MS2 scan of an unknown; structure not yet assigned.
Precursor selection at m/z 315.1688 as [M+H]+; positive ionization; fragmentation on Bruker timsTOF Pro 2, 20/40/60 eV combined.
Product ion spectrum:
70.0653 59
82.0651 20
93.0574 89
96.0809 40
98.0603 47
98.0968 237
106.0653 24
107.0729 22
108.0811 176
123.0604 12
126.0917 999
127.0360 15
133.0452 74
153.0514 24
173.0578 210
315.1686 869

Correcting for [M+H]+, the parent compound comes out at 315.1688 - 1.0073 = 314.1615 Da.
Against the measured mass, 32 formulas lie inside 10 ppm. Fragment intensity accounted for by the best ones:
C11H19FN8O2 +0.1 ppm, 90%
C16H21F3N2O +2.9 ppm, 100%
C14H18N8O +3.7 ppm, 96%
C13H22N4O5 +8.0 ppm, 96%
C15H23FN2O4 -8.5 ppm, 94%
Under C16H21F3N2O, m/z 133.0452 reads as C9H6F+; under C14H18N8O it has no valid formula.
We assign C16H21F3N2O, which fits the MS/MS peaks best (+2.9 ppm; RDBE = 6).
Explaining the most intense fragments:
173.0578 C9H8F3+, loss of C7H14N2O
133.0452 C9H6F+, loss of C7H16F2N2O
126.0917 C7H12NO+, loss of C9H10F3N
108.0811 C7H10N+, loss of C9H12F3NO
98.0968 C6H12N+, loss of C10H10F3NO
93.0574 C6H7N+, loss of C10H15F3NO
70.0653 C4H8N+, loss of C12H14F3NO
Identification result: 1-methyl-N-{[2-methyl-4-(trifluoromethyl)phenyl]methyl}piperidine-4-carboxamide (C16H21F3N2O) with SMILES Cc1cc(C(F)(F)F)ccc1CNC(=O)C1CCN(C)CC1.
